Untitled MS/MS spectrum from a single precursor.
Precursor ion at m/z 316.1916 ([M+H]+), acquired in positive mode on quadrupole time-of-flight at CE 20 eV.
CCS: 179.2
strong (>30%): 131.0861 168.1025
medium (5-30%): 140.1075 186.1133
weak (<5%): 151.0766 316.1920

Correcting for [M+H]+, the parent compound comes out at 316.1916 - 1.0073 = 315.1843 Da.
10 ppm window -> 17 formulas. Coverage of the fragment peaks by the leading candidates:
C12H25N7OS +0.6 ppm, 72%
C19H25NO3 +2.8 ppm, 99%
C13H26N5O2P +6.1 ppm, 96%
C12H22FN7O2 +7.7 ppm, 95%
Tied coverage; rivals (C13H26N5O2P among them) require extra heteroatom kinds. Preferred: C19H25NO3, +2.8 ppm, RDBE 8.
Peak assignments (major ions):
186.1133 C9H16NO3+, loss of C10H10
168.1025 C9H14NO2+, loss of C10H12O
140.1075 C8H14NO+, loss of C11H12O2
131.0861 C10H11+, loss of C9H15NO3
Substructure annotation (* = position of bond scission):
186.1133 *NC(=O)CC1CCC(C(=O)O)CC1
168.1025 *NC(=O)CC1CCC(C(*)=O)CC1
140.1075 *NC(=O)CC1CCC(*)CC1
131.0861 *C1CCc2ccc(C)cc21
Here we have 4-{[(6-methyl-2,3-dihydro-1H-inden-1-yl)carbamoyl]methyl}cyclohexane-1-carboxylic acid, C19H25NO3, whose SMILES is Cc1ccc2c(c1)C(NC(=O)CC1CCC(C(=O)O)CC1)CC2.
